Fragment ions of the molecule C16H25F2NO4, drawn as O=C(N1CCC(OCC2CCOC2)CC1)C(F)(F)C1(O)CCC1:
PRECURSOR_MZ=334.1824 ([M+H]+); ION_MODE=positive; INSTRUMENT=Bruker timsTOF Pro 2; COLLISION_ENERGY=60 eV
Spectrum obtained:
77.0207 30 C3H3F2+
83.0298 60
84.0816 100 C5H10N+
85.0453 29 C5H6F+
92.0497 33 C6H6N+
103.0360 57 C5H5F2+
112.0562 28 C6H7FN+
140.0513 61
